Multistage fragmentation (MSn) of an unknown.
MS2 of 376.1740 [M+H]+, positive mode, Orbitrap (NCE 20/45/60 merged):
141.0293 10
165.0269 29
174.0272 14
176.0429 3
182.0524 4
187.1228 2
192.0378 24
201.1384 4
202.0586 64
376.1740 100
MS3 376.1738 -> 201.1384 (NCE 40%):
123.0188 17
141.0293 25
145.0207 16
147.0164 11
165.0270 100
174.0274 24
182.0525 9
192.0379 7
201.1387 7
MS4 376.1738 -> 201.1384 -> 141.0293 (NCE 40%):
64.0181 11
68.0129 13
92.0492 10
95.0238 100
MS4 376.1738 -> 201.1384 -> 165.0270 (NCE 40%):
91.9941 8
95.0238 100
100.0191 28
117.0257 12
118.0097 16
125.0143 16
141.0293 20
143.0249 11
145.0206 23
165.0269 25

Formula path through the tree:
C19H21F3N5+ -(C6H4F3N3)-> C13H17N2+
FORMULA	C19H20F3N5
SMILES	CC(C)(C)c1nc2ccccc2n1C1CN(c2nccc(C(F)(F)F)n2)C1
